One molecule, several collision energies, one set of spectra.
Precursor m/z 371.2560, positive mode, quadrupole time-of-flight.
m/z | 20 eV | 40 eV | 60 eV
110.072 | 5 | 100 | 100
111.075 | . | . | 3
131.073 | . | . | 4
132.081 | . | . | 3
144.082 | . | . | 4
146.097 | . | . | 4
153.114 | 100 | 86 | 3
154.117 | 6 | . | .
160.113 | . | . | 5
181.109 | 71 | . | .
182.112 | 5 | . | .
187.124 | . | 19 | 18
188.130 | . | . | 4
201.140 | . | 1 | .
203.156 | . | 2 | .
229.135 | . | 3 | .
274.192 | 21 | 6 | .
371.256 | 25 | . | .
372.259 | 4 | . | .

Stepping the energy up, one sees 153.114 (C7H13N4+) lose its lead to 110.072 (C5H8N3+).
adduct	[M+H]+
fragments	274.192 C16H24N3O+; 187.124 C12H15N2+; 181.109 C8H13N4O+; 153.114 C7H13N4+; 110.072 C5H8N3+
formula	C20H30N6O
smiles	c1(C)c(C)cccc1N1CCN(C(=O)CN(C)Cc2nnc(C)n2C)CC1
